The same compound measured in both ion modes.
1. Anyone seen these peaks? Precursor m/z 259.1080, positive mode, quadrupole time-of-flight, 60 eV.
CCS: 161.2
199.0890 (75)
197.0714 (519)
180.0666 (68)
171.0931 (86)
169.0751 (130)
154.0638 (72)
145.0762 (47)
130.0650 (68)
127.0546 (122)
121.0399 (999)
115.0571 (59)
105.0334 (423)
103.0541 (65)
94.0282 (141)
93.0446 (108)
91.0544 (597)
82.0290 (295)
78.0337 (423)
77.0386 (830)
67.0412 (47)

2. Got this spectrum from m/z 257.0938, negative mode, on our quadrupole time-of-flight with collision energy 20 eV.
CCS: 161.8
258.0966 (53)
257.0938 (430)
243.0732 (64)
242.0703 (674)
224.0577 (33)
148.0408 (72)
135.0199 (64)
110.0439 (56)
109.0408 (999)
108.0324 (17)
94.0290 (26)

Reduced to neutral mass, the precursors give 258.1007 from 259.1080 as [M+H]+, 258.1011 from 257.0938 as [M-H]-.
Question: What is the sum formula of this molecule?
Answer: C14H14N2O3
Question: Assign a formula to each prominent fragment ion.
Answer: from the [M-H]- precursor, 242.0703 C13H10N2O3-; 224.0577 C13H8N2O2-; 148.0408 C8H6NO2-; 135.0199 C6H3N2O2-; 109.0408 C5H5N2O-
Question: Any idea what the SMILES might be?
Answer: c1ccccc1C(OC)C(=O)Nc1cnccc1O
